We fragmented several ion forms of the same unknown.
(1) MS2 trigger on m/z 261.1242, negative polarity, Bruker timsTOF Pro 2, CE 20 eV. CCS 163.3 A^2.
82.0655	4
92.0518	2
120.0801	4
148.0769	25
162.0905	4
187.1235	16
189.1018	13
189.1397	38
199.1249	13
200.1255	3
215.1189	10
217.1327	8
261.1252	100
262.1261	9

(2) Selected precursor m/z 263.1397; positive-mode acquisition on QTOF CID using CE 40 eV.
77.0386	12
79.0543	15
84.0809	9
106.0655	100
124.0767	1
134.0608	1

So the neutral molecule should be 262.1315 from 261.1242 as [M-H]-; 262.1324 from 263.1397 as [M+H]+.
Question: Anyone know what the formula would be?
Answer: C14H18N2O3
Question: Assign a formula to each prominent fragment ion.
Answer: from the [M-H]- precursor, 215.1189 C13H15N2O-; 199.1249 C13H15N2-; 189.1397 C12H17N2-; 189.1018 C11H13N2O-; 187.1235 C12H15N2-
Question: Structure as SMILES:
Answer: CCc1ccnc(C(=O)N(C2CC2)C(C)C(=O)O)c1
